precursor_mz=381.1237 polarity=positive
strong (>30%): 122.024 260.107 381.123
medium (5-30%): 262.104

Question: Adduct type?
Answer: [M+H]+
Question: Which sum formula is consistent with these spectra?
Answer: C16H20N4O5S
Question: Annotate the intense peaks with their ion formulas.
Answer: 260.107 C10H18N3O3S+, 122.024 C6H4NO2+
Question: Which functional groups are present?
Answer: amide, sulfonamide, pyridine
Question: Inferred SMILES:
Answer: Cc1noc(C)c1S(=O)(=O)N1CCCN(C(=O)c2ccc(O)nc2)CC1
Question: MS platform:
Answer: Bruker timsTOF Pro 2
Question: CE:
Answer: 20 eV
Question: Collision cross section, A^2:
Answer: 188.6
